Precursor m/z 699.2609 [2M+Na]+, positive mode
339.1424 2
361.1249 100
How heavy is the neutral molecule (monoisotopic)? 338.1354. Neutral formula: C16H17F3N4O. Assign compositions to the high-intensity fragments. 361.1249 C16H17F3N4NaO+. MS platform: Bruker timsTOF Pro 2. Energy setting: 40 eV. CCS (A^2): 236.2.
